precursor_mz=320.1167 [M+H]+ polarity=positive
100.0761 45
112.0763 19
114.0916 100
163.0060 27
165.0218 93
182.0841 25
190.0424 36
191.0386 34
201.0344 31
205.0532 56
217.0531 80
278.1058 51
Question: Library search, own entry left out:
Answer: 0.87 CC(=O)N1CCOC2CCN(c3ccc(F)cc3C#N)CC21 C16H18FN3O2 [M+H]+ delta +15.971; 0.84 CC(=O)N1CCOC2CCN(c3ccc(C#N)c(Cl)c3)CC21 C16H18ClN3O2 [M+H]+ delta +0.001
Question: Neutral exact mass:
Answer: 319.1088
Question: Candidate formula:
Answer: C16H18ClN3O2
Question: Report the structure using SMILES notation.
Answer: CC(=O)N1CCOC2CCN(c3cc(Cl)ccc3C#N)CC21
Question: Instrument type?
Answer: Bruker timsTOF Pro 2
Question: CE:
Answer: 40 eV
Question: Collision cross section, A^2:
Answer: 169.2
